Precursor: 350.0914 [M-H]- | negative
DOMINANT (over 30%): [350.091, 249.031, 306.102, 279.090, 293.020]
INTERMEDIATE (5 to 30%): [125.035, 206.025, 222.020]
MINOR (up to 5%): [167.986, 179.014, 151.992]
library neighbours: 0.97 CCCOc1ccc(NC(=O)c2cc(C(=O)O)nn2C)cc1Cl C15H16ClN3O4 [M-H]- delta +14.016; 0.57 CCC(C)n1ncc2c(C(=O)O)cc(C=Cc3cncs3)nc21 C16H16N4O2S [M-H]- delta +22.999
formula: C16H18ClN3O4
rdbe: 9
smiles: CC(C)COc1ccc(NC(=O)c2cc(C(=O)O)nn2C)cc1Cl
name: 5-{[3-chloro-4-(2-methylpropoxy)phenyl]carbamoyl}-1-methyl-1H-pyrazole-3-carboxylic acid
instrument: Bruker timsTOF Pro 2
collision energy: 20 eV
ccs: 199.3
